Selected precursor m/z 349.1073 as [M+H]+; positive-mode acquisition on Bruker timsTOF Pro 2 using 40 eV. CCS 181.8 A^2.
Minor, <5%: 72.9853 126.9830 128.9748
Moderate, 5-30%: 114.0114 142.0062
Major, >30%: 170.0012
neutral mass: 348.0989
fragments: 170.0012 C7H5ClNO2+; 142.0062 C6H5ClNO+; 114.0114 C5H5ClN+
formula: C16H17ClN4O3
rdbe: 10
groups: amide; methoxy; pyridine; pyrrolidine; aryl chloride
smiles: COc1ncc(C(=O)N2CCC(c3nc(C4CC4)no3)C2)cc1Cl
name: 3-chloro-5-[3-(3-cyclopropyl-1,2,4-oxadiazol-5-yl)pyrrolidine-1-carbonyl]-2-methoxypyridine
